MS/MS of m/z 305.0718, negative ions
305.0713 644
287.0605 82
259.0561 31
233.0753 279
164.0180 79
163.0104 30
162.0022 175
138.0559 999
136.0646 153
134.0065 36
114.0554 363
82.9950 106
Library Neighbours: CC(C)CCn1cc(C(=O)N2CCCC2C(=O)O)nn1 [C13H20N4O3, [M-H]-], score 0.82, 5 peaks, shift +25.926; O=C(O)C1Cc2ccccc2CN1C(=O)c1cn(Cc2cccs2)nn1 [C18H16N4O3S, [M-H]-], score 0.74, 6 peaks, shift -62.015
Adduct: [M-H]-
Formula: C13H14N4O3S
Smiles: O=C(O)C1CCCN1C(=O)c1cn(Cc2cccs2)nn1
Instrument: Bruker timsTOF Pro 2
Collision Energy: 20 eV
Ccs: 234.2
